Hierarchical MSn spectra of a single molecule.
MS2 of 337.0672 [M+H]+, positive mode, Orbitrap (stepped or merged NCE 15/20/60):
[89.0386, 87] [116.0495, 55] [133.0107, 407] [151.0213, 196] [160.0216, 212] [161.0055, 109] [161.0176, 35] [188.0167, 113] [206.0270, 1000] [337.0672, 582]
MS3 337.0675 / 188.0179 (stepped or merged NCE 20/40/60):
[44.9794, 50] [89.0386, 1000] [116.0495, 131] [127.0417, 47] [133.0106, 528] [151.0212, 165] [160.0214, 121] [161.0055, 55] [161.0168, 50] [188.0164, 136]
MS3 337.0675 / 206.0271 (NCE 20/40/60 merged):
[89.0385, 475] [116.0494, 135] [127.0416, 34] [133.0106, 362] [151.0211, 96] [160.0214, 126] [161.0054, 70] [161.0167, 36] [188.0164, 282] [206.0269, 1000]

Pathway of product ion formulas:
C15H17N2O3S2+, minus C5H11NO2S gives C10H6NOS+
1. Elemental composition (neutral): C15H16N2O3S2
2. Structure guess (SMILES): CS(=O)(=O)C1CCN(C(=O)c2ncsc2-c2ccccc2)C1
